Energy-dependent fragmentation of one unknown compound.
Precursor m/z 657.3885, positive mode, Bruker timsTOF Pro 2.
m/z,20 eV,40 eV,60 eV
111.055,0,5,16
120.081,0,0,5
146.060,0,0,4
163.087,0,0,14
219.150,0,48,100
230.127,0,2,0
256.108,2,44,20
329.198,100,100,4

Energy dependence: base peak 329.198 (C18H25N4O2+) at low CE -> 219.150 (C13H19N2O+) at high CE.
1. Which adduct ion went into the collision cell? [2M+H]+
2. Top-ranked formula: C18H24N4O2
3. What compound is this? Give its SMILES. CCC(C)NC(=O)c1ccc(NCc2nnc(C3CC3)o2)c(C)c1
